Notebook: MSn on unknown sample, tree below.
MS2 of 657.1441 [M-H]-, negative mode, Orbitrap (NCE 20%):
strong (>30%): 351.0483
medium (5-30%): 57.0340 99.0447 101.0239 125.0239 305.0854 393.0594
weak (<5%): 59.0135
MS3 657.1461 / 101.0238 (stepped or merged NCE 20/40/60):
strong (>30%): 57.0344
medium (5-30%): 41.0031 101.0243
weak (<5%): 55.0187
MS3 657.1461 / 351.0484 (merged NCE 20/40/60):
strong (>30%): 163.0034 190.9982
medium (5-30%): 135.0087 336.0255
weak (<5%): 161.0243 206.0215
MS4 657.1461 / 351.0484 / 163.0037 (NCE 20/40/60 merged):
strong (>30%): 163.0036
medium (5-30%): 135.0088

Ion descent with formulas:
C31H29O16-, minus C27H24O13 gives C4H5O3-
C31H29O16-, minus C12H18O9 gives C19H11O7-
1. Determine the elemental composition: C31H30O16
2. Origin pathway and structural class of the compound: Shikimates and Phenylpropanoids; Coumarins
3. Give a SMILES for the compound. COc1cc2cc(Oc3ccc4ccc(=O)oc4c3)c(=O)oc2cc1OC1OC(COC(=O)CC(C)(O)CC(=O)O)C(O)C(O)C1O
4. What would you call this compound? HY-N8128
